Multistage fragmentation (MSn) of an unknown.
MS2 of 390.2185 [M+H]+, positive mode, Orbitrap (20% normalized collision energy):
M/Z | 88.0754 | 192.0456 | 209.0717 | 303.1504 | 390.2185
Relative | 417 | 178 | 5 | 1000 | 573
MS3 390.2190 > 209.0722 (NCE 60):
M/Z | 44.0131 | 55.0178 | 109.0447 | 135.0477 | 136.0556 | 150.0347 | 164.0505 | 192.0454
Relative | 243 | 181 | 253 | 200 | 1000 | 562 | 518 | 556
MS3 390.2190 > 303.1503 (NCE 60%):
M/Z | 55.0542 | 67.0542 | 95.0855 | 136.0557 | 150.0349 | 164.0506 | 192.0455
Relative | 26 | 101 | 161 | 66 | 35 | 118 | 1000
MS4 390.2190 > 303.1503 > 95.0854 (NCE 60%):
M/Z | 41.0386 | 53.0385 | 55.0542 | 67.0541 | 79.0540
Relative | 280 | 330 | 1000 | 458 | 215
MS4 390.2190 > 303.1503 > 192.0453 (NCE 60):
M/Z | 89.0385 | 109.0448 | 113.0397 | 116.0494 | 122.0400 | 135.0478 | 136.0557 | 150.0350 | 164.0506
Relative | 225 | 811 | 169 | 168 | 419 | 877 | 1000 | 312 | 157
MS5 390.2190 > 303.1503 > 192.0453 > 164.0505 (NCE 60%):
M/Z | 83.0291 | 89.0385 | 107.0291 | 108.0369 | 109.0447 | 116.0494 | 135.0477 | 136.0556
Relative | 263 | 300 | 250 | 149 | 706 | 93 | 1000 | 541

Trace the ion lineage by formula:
C21H29FN3O3+ -(C11H19NO)-> C10H10FN2O2+
C21H29FN3O3+ -(C4H9NO)-> C17H20FN2O2+ -(C10H9FN2O2)-> C7H11+
C21H29FN3O3+ -(C4H9NO)-> C17H20FN2O2+ -(C7H13N)-> C10H7FNO2+ -(CO)-> C9H7FNO+
Formula	C21H28FN3O3
Smiles	O=C1CCc2cc(C(=O)NCC3(N4CCOCC4)CCCCC3)c(F)cc2N1
